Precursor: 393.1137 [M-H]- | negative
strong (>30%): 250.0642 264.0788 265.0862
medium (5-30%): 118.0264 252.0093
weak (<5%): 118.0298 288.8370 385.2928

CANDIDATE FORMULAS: C19H18N6O2S (-0.6 ppm), C12H23F4N4O2PS (-1.4 ppm), C15H27Cl2F3N2S (-3.6 ppm); 173 CHNOPSFCl formulas within 10 ppm
FORMULA: C19H18N6O2S
PRECURSOR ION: C19H17N6O2S-
FRAGMENTS: 264.0788 C15H10N3O2-
GROUPS: methoxy, thioether, benzene ring
SMILES: COc1ccc(-c2nnc(SCc3c[nH]nn3)n2-c2ccc(OC)cc2)cc1
INSTRUMENT: Bruker timsTOF Pro 2
COLLISION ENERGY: 60 eV
CCS: 203.1
